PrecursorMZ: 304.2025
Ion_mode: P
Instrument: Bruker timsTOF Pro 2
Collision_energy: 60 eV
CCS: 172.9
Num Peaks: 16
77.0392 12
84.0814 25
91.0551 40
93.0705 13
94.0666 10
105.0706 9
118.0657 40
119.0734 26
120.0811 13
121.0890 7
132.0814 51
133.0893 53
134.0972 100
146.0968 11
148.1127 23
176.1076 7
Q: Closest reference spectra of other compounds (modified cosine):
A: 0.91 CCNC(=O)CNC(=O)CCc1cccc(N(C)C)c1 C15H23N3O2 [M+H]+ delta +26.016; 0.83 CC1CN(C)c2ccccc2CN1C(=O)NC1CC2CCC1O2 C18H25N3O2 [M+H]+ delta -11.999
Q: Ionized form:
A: [M+H]+
Q: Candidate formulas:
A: C17H25N3O2 (+1.8 ppm), C12H25F4N3O (+6.1 ppm), C14H29N3O2S (-9.3 ppm); 10 CHNOPSFCl formulas within 10 ppm
Q: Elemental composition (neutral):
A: C17H25N3O2
Q: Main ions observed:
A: 148.1127 C10H14N+; 134.0972 C9H12N+; 133.0893 C9H11N+; 132.0814 C9H10N+; 119.0734 C8H9N+; 118.0657 C8H8N+; 91.0551 C7H7+; 84.0814 C5H10N+
Q: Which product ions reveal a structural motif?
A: 91.0551 = benzyl/tropylium; 77.0392 = phenyl
Q: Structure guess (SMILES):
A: N(C(=O)CCc1cccc(N(C)C)c1)C1CCCCNC1=O
Q: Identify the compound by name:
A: 3-[3-(dimethylamino)phenyl]-N-(2-oxoazepan-3-yl)propanamide
